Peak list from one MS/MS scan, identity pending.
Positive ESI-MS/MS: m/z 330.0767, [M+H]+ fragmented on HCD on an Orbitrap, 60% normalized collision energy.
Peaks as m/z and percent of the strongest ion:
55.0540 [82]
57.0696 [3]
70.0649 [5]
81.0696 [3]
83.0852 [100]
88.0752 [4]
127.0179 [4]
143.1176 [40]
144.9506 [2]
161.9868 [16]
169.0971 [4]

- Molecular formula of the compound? C14H17Cl2N3O2
- Which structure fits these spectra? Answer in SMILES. O=C(NNC(=O)C1CCCCC1)Nc1ccc(Cl)c(Cl)c1
